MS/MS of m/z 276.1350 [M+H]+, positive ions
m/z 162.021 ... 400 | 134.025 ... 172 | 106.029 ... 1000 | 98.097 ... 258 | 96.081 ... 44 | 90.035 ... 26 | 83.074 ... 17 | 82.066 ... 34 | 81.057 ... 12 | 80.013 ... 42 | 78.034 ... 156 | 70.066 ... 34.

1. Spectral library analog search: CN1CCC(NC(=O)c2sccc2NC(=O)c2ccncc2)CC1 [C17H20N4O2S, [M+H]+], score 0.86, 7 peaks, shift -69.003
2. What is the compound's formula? C14H17N3O3
3. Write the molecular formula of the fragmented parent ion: C14H18N3O3+
4. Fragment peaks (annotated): 134.025 C7H4NO2+; 106.029 C6H4NO+; 98.097 C6H12N+; 96.081 C6H10N+; 82.066 C5H8N+; 78.034 C5H4N+; 70.066 C4H8N+
5. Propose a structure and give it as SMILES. [nH]1c(=O)oc2cccc(C(=O)NC3CCN(C)CC3)c12
6. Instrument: Bruker timsTOF Pro 2
7. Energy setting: 60 eV
8. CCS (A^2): 167.7
